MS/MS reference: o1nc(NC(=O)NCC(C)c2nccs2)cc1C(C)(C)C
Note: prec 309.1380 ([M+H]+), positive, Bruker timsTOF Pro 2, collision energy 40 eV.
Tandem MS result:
HIGH [>30%]: 114.038, 167.082
MID [5-30%]: 126.038, 141.103, 143.064, 169.043
LOW [<5%]: 98.007, 99.015
Ion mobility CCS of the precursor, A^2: 178.6
